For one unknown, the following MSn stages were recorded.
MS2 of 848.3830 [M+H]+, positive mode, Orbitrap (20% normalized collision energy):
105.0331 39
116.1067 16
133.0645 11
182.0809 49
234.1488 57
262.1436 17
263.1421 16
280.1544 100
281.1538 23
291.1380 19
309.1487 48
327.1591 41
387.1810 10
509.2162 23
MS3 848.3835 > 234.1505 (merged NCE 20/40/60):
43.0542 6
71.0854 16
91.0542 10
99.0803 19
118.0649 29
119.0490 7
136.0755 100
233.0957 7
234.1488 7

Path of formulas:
C46H58NO14+ -(C32H38O12)-> C14H20NO2+
Best-fit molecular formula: C46H57NO14. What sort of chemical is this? Prenol lipids. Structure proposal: CCCCCC(=O)NC(c1ccccc1)C(O)C(=O)OC1CC2(O)C(OC(=O)c3ccccc3)C3C4(OC(C)=O)COC4CC(O)C3(C)C(=O)C(OC(C)=O)C(=C1C)C2(C)C. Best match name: Taxol C. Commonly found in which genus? Taxus.
